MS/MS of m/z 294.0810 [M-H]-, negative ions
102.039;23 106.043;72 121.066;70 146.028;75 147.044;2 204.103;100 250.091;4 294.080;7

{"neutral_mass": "295.0878", "candidate_formulas": "C14H17NO4S (+1.5 ppm), C6H17Cl2F2N7 (-2.6 ppm), C9H17F4NO3S (+5.9 ppm), C14H14FNO5 (+9.1 ppm); 38 CHNOPSFCl formulas within 10 ppm", "formula": "C14H17NO4S", "fragments": "204.103 C12H14NO2-; 146.028 C5H8NO2S-; 121.066 C8H9O-; 106.043 C7H6O-; 102.039 C4H8NS-", "smiles": "COc1cccc(CC(=O)NC2(C(=O)O)CCSC2)c1", "name": "3-[2-(3-methoxyphenyl)acetamido]thiolane-3-carboxylic acid", "instrument": "Bruker timsTOF Pro 2", "collision_energy": "stepped 20/40/60 eV", "ccs": "168.7"}
